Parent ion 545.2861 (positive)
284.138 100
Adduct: [2M+Na]+
Neutral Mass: 261.1477
Formula: C14H19N3O2
Fragments: 284.138 C14H19N3NaO2+
Instrument: Bruker timsTOF Pro 2
Collision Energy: 20/40/60 eV combined
Ccs: 246.1
